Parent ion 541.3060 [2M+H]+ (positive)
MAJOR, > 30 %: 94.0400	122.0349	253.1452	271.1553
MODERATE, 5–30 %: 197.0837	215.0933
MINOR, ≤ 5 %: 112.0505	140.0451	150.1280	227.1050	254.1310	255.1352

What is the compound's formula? C15H18N4O. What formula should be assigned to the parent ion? C30H37N8O2+. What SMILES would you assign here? N(C(=O)c1nccnc1N)c1ccc(C(C)(C)C)cc1. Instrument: Bruker timsTOF Pro 2. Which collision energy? 60 eV.
